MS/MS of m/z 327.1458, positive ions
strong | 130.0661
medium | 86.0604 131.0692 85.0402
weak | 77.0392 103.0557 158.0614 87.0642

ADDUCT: [M+H]+
NEUTRAL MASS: 326.1379
FORMULA: C17H18N4O3
FRAGMENTS: 130.0661 C9H8N+, 86.0604 C4H8NO+, 85.0402 C3H5N2O+
DIAGNOSTIC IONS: 130.0661 = indolylmethyl (quinolinium)
SMILES: Cc1nnc(C2COCCN2C(=O)Cc2c[nH]c3ccccc23)o1
INSTRUMENT: Bruker timsTOF Pro 2
COLLISION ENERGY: 40 eV
CCS: 171.9
